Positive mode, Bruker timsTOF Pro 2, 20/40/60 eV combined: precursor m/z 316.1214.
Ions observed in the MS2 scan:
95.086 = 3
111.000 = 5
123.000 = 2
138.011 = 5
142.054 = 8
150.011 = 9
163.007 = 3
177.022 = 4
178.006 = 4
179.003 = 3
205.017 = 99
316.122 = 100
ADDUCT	[M+H]+
FORMULA	C17H18ClN3O
SMILES	O=C(c1cnn(-c2ccc(Cl)cc2)c1)N1CCC2(CCC2)C1
